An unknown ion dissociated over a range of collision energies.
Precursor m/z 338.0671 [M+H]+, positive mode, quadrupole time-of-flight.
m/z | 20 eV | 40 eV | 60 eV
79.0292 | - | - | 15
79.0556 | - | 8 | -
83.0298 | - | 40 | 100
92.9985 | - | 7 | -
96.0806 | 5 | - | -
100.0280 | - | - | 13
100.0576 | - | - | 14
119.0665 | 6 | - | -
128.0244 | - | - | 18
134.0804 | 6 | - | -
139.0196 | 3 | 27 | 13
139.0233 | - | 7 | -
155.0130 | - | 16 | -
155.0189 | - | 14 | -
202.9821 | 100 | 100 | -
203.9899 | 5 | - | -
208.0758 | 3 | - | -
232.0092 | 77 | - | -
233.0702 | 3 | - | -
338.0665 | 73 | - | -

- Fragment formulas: 232.0092 C8H7FNO4S+, 202.9821 C7H4FO4S+, 100.0576 C5H7FN+
- Proposed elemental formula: C13H14F3NO4S
- SMILES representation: CC1(CC(F)F)CN(S(=O)(=O)c2ccc(C(=O)O)cc2F)C1
